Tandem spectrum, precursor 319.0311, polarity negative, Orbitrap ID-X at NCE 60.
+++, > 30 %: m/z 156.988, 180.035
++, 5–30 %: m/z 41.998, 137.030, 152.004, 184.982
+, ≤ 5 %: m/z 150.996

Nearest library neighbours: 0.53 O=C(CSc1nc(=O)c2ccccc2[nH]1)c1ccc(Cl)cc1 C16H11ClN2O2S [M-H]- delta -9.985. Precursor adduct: [M-H]-. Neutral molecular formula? C15H13ClN2O2S. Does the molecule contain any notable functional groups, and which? ketone; thioether; benzene ring; pyrimidine; aryl chloride. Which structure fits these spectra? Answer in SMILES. C1CCc2[nH]c(=O)nc(SCC(=O)c3ccc(Cl)cc3)c21.
